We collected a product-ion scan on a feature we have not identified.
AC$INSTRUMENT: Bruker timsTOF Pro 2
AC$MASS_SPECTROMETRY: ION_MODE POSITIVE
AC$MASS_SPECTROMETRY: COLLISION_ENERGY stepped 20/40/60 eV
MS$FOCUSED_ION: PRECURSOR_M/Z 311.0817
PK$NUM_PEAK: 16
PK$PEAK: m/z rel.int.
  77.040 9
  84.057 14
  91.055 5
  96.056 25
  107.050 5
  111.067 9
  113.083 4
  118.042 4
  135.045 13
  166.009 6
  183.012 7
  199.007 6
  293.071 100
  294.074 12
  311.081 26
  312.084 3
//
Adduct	[M+H]+
Diagnostic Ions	77.040 = phenyl
Formula	C12H14N4O4S
Rdbe	8
Groups	carboxylic acid; sulfonamide; benzene ring
Name	4-methyl-2-{[(4-methyl-4H-1,2,4-triazol-3-yl)methyl]sulfamoyl}benzoic acid
Smiles	N(Cc1nncn1C)S(=O)(=O)c1cc(C)ccc1C(=O)O
